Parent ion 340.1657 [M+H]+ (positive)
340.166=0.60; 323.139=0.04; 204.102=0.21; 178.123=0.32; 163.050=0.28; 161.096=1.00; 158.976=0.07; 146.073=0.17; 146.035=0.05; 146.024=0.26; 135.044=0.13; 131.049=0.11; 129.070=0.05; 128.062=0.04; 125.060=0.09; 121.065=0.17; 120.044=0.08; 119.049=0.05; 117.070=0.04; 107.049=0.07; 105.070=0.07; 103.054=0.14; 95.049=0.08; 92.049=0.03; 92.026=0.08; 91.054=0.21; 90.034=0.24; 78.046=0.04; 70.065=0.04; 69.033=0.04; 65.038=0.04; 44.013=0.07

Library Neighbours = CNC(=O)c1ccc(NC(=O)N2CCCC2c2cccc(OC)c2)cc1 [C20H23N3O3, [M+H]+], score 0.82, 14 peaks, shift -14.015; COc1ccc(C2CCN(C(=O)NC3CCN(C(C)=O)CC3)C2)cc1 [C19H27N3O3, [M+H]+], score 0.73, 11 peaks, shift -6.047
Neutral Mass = 339.1583
Formula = C19H21N3O3
Precursor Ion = C19H22N3O3+
Fragments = 178.123 C11H16NO+; 163.050 C8H7N2O2+; 161.096 C11H13O+
Smiles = O(C)c1ccc(C2CCN(C(=O)Nc3ccc(C(N)=O)cc3)C2)cc1
Instrument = Orbitrap ID-X, MSn scans merged into one pseudo-MS2
Collision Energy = stepped or merged NCE 20/30/40/60
